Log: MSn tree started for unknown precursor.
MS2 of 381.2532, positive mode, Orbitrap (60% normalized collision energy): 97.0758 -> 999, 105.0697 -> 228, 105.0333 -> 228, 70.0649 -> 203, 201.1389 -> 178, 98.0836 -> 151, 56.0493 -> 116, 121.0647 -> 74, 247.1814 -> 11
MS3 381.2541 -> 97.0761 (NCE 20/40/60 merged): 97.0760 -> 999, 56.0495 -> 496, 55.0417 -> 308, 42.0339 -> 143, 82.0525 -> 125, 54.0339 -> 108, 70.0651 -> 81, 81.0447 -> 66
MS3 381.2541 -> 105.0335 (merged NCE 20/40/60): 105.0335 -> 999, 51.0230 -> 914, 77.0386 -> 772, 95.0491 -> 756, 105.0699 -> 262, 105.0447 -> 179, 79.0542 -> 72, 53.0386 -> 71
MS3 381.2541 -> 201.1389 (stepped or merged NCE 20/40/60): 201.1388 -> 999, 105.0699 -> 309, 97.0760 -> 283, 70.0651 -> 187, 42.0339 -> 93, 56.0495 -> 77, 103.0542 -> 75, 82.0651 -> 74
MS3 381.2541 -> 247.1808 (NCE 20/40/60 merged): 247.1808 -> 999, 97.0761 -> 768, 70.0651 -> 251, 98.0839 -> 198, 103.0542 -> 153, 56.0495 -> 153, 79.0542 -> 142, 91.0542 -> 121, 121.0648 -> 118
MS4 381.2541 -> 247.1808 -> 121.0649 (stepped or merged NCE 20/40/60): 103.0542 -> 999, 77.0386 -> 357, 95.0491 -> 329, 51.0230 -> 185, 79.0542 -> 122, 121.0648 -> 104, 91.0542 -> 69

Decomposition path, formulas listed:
C24H33N2O2+ -(C19H24O2)-> C5H9N2+
C24H33N2O2+ -(C17H28N2O)-> C7H5O+
C24H33N2O2+ -(C11H16O2)-> C13H17N2+
C24H33N2O2+ -(C9H10O)-> C15H23N2O+ -(C7H14N2)-> C8H9O+
{"adduct": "[M+H]+", "formula": "C24H32N2O2", "class": "Carbonyl compounds", "smiles": "CCOC(CN1CCN(CC(C)C(=O)c2ccccc2)CC1)c1ccccc1", "name": "Eprazinone"}
